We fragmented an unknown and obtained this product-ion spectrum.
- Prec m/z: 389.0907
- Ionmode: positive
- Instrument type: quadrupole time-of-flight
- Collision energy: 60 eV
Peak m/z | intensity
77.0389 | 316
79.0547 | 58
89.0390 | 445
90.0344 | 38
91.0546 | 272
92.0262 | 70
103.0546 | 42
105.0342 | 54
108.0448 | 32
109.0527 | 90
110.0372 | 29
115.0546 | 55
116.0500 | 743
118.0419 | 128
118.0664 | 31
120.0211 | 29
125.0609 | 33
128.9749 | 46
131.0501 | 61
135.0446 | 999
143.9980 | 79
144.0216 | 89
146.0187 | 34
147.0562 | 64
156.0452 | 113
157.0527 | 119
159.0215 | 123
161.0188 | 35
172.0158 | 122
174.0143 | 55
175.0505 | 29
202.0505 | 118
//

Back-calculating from [M+H]+, 389.0907 - 1.0073 yields a neutral mass of 388.0834 Da.
Elemental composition C19H17ClN2O5 (+2.1 ppm, RDBE 12), picked from 186 formulas within 10 ppm.
Explained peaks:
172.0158 C7H7ClNO2+, loss of C12H11NO3
159.0215 C7H8ClO2+, loss of C12H10N2O3
135.0446 C8H7O2+, loss of C11H11ClN2O3
116.0500 C8H6N+, loss of C11H12ClNO5
91.0546 C7H7+, loss of C12H11ClN2O5
89.0390 C7H5+, loss of C12H13ClN2O5
77.0389 C6H5+, loss of C13H13ClN2O5; phenyl
Portions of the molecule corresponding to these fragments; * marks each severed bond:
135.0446 *c1cc(OC)c(OC)cc1*
77.0389 *c1ccccc1*
Record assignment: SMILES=COc1cc(Cl)c(NC(=O)c2cc(-c3ccccc3OC)on2)cc1OC; formula=C19H17ClN2O5
